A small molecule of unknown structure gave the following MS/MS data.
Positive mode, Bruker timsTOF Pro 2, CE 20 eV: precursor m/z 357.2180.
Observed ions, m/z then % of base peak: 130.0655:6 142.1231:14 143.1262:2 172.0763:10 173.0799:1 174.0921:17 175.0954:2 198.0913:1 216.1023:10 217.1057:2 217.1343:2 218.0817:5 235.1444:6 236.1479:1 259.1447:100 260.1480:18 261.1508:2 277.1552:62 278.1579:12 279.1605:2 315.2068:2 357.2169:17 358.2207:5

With [M+H]+ as the ion type, we get M = 357.2180 - 1.0073 = 356.2107.
10 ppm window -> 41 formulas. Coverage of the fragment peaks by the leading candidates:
C14H28N8OS +0.1 ppm, 81%
C12H30FN6O3P +1.7 ppm, 77%
C21H28N2O3 +2.1 ppm, 83%
C14H25FN8O2 +6.4 ppm, 75%
Tie-break: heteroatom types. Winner C21H28N2O3 (+2.1 ppm, RDBE 9); runner-up C14H28N8OS needs more element kinds.
Assign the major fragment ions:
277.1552 C15H21N2O3+, loss of C6H8
259.1447 C15H19N2O2+, loss of C6H10O
216.1023 C13H14NO2+, loss of C8H15NO
174.0921 C11H12NO+, loss of C10H17NO2
142.1231 C8H16NO+, loss of C13H13NO2
Substructures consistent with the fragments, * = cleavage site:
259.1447 *CCN(*)C(=O)CCC1CN(C(C)=O)c2ccccc21
216.1023 *C(=O)CCC1CN(C(C)=O)c2ccccc21
174.0921 *CC1CN(C(C)=O)c2ccccc21
142.1231 *N1CCOCC12CCCC2
This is 3-(1-acetyl-2,3-dihydro-1H-indol-3-yl)-1-{9-oxa-6-azaspiro[4.5]decan-6-yl}propan-1-one (C21H28N2O3): c12ccccc1C(CCC(=O)N1CCOCC13CCCC3)CN2C(C)=O
